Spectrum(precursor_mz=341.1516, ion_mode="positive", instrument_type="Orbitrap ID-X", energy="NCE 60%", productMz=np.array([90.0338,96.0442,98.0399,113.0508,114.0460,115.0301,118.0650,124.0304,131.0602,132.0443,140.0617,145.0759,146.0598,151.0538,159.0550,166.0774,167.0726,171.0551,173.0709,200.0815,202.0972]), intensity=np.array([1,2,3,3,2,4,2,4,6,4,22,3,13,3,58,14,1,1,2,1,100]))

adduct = [M+H]+
neutral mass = 340.1448
formula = C17H17FN6O
rdbe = 12
smiles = c1cccc2nc(N3CCN(c4ncc(F)cn4)CC3)n(C)c(=O)c12
